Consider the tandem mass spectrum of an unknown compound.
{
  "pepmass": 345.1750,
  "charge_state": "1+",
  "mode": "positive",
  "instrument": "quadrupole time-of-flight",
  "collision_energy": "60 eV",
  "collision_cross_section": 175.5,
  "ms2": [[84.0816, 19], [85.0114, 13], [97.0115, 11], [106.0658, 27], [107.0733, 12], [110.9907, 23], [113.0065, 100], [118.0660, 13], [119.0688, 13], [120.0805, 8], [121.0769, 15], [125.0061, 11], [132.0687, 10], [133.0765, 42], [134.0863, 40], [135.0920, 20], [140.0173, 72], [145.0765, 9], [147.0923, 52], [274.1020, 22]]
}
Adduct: [M+H]+
Neutral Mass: 344.1671
Precursor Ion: C18H25N4OS+
Fragments: 147.0923 C9H11N2+, 140.0173 C6H6NOS+, 133.0765 C8H9N2+, 113.0065 C5H5OS+, 106.0658 C7H8N+
Formula: C18H24N4OS
Rdbe: 9
Groups: amide, tertiary amine, aniline nitrogen, benzene ring, piperazine, thiophene
Smiles: CCN1CCN(c2cccc(NCc3cc(C(N)=O)cs3)c2)CC1
